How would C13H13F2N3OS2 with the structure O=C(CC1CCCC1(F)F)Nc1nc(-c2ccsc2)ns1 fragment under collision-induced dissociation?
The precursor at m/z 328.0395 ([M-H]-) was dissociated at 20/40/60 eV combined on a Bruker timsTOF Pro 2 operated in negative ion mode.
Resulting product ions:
big peaks (>30%): m/z 167.0626	328.0405 [C13H12F2N3OS2-]
mid-size peaks (5-30%): m/z 147.0562	181.9855 [C6H4N3S2-]	187.0691	308.0342 [C13H11FN3OS2-]
small peaks (<5%): m/z 119.0251	119.0612	288.0281 [C13H10N3OS2-]
